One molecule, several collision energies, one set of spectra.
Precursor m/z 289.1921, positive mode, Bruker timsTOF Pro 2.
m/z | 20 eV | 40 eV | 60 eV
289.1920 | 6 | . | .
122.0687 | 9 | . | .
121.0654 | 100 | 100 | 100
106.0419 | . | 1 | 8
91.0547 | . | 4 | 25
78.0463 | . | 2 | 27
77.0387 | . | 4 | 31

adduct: [M+H]+
fragments: 121.0654 C8H9O+, 91.0547 C7H7+, 78.0463 C6H6+, 77.0387 C6H5+
formula: C17H24N2O2
name: 2-(1-aminocyclobutyl)-N-cyclopropyl-N-[(4-methoxyphenyl)methyl]acetamide
smiles: COc1ccc(CN(C(=O)CC2(N)CCC2)C2CC2)cc1
